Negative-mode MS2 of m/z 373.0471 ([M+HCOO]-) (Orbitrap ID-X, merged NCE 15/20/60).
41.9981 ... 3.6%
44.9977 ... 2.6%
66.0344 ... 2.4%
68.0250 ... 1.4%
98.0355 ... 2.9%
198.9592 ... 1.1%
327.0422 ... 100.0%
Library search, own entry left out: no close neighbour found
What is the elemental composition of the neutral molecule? C13H14Cl2N4O2
Compound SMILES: CC(NC(=O)Cn1cc(CO)nn1)c1ccc(Cl)cc1Cl
